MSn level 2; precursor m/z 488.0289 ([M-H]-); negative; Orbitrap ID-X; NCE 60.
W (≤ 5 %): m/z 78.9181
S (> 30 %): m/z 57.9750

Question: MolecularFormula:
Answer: C21H20BrN3O4S
Question: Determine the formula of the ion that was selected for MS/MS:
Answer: C21H19BrN3O4S-
Question: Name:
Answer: 2-[4-(5-acetyl-6-phenyl-2-thioxo-1,2,3,4-tetrahydro-4-pyrimidinyl)-2-bromo-6-methoxyphenoxy]acetamide
Question: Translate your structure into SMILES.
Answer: c1c(C2NC(=S)NC(c3ccccc3)=C2C(C)=O)cc(Br)c(OCC(N)=O)c1OC
